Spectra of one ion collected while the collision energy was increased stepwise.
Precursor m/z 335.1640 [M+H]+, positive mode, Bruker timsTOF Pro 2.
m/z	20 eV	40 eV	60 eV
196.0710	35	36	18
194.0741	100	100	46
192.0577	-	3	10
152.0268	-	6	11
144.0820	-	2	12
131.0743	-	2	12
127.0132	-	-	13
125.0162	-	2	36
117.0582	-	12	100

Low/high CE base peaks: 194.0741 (C11H13ClN+) / 117.0582 (C8H7N+).
Question: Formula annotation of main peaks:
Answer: 194.0741 C11H13ClN+; 152.0268 C8H7ClN+; 144.0820 C10H10N+; 131.0743 C9H9N+; 125.0162 C7H6Cl+; 117.0582 C8H7N+
Question: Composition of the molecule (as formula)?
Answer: C17H23ClN4O
Question: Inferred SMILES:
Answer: O=C1NCC2CN(Cc3c(Cl)cccc3N3CCCC3)CCN12
Question: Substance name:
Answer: 7-{[2-chloro-6-(pyrrolidin-1-yl)phenyl]methyl}-octahydroimidazo[1,5-a]pyrazin-3-one
